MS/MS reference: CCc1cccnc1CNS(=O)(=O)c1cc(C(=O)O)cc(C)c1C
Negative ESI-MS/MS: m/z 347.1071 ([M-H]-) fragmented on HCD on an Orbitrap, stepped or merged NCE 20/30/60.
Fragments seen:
63.9621 = 39% [O2S-], 64.9699 = 5% [HO2S-], 77.9654 = 3% [NO2S-], 78.9731 = 5% [HNO2S-], 79.9810 = 6% [H2NO2S-], 120.0819 = 6% [C8H10N-], 135.0930 = 4% [C8H11N2-], 169.0326 = 5% [C8H9O2S-], 184.0436 = 100% [C8H10NO2S-], 199.0544 = 11% [C8H11N2O2S-], 213.0226 = 19% [C9H9O4S-], 303.1176 = 27% [C16H19N2O2S-], 347.1080 = 42% [C17H19N2O4S-]
